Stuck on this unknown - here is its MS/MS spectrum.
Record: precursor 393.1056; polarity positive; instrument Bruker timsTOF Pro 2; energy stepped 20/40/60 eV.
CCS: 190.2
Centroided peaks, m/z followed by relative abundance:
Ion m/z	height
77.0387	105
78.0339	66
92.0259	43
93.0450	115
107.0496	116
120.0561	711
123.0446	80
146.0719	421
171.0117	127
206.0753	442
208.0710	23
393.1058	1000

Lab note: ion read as [M+H]+, so M = 393.1056 - 1.0073 = 392.0983 Da.
186 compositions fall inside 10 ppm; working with C17H20N4O3S2 (+1.6 ppm; RDBE 10).
The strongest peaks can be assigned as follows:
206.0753 C10H12N3S+, loss of C7H9NO3S
171.0117 C7H7O3S+, loss of C10H14N4S
146.0719 C8H8N3+, loss of C9H13NO3S2
120.0561 C6H6N3+, loss of C11H15NO3S2
107.0496 C7H7O+, loss of C10H14N4O2S2
77.0387 C6H5+, loss of C11H16N4O3S2; phenyl
Each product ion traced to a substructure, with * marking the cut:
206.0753 *C(CCSC)c1nnc2ccccn12
171.0117 *S(=O)(=O)c1ccc(OC)cc1
146.0719 *CC(*)c1nnc2ccccn12
120.0561 *c1nnc2ccccn12
Conclusion: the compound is COc1ccc(S(=O)(=O)NC(CCSC)c2nnc3ccccn23)cc1, formula C17H20N4O3S2.
